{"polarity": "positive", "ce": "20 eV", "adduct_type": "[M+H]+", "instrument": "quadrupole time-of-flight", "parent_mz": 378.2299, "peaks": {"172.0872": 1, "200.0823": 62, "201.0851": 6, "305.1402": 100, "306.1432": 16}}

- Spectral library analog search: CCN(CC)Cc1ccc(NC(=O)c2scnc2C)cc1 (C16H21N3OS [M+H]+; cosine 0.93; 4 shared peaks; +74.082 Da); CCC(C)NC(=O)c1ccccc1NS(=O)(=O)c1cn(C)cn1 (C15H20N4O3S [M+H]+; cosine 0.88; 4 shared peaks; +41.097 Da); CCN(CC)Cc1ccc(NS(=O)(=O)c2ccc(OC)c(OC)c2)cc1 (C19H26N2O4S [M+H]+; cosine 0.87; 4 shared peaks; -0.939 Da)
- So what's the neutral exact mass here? 377.2216
- Formulas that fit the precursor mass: C21H32ClN3O (-2.0 ppm), C22H27N5O (+2.8 ppm), C22H35NS2 (+4.1 ppm); 32 CHNOPSFCl formulas within 10 ppm
- Composition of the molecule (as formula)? C22H27N5O
- SMILES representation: CCN(CC)Cc1ccc(NC(=O)c2cccc(Nc3cnn(C)c3)c2)cc1
